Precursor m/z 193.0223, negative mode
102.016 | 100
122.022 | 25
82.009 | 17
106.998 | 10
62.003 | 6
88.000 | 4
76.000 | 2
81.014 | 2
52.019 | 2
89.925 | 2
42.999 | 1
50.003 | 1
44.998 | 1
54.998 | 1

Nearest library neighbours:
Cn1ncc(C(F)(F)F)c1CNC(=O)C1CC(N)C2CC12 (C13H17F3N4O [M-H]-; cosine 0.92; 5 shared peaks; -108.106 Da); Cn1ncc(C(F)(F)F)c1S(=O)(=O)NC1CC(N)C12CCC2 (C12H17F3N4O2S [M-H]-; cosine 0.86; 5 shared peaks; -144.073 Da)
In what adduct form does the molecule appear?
[M-H]-
Give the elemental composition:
C6H5F3N2O2
Peak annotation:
62.003 C4N-
Loss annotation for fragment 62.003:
C2H4F3NO2
Structure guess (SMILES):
Cn1ncc(C(F)(F)F)c1C(=O)O
Which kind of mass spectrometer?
Orbitrap ID-X
Energy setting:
60% (normalized)
